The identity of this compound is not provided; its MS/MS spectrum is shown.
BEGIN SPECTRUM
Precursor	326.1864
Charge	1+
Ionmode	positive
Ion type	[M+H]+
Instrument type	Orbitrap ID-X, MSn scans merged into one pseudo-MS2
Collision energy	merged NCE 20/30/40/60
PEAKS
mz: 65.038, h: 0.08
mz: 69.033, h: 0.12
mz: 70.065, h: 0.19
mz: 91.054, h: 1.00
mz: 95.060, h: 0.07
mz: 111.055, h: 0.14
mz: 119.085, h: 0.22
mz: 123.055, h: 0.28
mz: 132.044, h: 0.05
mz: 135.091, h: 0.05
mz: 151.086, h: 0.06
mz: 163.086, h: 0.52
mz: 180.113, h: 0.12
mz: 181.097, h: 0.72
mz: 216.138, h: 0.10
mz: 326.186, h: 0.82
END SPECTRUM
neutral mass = 325.1790
precursor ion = C19H24N3O2+
fragments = 163.086 C9H11N2O+; 123.055 C6H7N2O+; 91.054 C7H7+
diagnostic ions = 91.054 = benzyl/tropylium
formula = C19H23N3O2
rdbe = 10
groups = amide, benzene ring
smiles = CCC(C(=O)N1CC(Cn2nc(C)ccc2=O)C1)c1ccccc1
